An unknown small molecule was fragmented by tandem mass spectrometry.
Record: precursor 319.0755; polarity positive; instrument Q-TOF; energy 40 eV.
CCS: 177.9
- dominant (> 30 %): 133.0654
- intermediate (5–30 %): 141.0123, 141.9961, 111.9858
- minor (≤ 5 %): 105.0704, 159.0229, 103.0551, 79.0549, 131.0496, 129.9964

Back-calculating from [M+H]+, 319.0755 - 1.0073 yields a neutral mass of 318.0682 Da.
79 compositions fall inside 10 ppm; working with C15H14N2O4S (+2.5 ppm; RDBE 10).
Can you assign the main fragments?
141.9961 C5H4NO2S+, loss of C10H11NO2
141.0123 C5H5N2OS+, loss of C10H10O3
133.0654 C9H9O+, loss of C6H6N2O3S
111.9858 C4H2NOS+, loss of C11H13NO3
105.0704 C8H9+, loss of C7H6N2O4S
Parts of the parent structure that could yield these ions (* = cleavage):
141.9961 *Cc1nc(C(=O)O)cs1
133.0654 *Cc1ccc2c(c1)CCO2
111.9858 *C(=O)c1csc(*)n1
Final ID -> O=C(Cc1ccc2c(c1)CCO2)NCc1nc(C(=O)O)cs1 | C15H14N2O4S
